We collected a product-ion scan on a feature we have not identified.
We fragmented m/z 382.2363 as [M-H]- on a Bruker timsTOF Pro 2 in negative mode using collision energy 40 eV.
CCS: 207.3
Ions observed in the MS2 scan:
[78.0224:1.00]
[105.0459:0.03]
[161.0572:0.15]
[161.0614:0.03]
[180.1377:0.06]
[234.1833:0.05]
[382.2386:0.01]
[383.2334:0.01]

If [M-H]- is correct, the neutral compound is 382.2363 + 1.0073 = 383.2436 Da.
formula_candidates=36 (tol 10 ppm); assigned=C20H29N7O; error=+0.6 ppm; rdbe=10
Sub-formulas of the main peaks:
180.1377 C11H18NO-, loss of C9H10N6
161.0572 C6H5N6-, loss of C14H23NO
Identified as 1-methyl-N-[6-({[1,2,3,4]tetrazolo[1,5-b]pyridazin-6-yl}amino)spiro[3.3]heptan-2-yl]cycloheptane-1-carboxamide (C20H29N7O); SMILES: CC1(C(=O)NC2CC3(C2)CC(Nc2ccc4nnnn4n2)C3)CCCCCC1
